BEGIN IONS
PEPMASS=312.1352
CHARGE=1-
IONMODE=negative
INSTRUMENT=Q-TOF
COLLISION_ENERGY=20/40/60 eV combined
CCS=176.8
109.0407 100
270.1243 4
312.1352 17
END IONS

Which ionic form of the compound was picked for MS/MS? [M-H]-. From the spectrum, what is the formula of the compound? C17H19N3O3. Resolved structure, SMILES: CC(=O)N(CCc1ccccc1)CC(=O)Nc1ncccc1O.
